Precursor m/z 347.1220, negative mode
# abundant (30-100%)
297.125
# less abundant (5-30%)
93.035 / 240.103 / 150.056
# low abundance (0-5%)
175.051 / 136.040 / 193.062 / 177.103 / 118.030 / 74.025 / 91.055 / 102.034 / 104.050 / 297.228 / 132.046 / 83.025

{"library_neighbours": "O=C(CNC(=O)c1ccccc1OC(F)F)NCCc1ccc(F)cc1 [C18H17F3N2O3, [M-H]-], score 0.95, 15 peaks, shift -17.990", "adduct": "[M-H]-", "candidate_formulas": "C11H18F2N8OS (+0.1 ppm), C18H18F2N2O3 (+2.1 ppm), C15H22ClF5O (+3.9 ppm), C9H22ClFN6O5 (-9.0 ppm); 84 CHNOPSFCl formulas within 10 ppm", "formula": "C18H18F2N2O3", "smiles": "c1ccc(OC(F)F)c(C(=O)NCC(=O)NCCc2ccccc2)c1", "instrument": "Bruker timsTOF Pro 2", "collision_energy": "stepped 20/40/60 eV", "ccs": "179.2"}
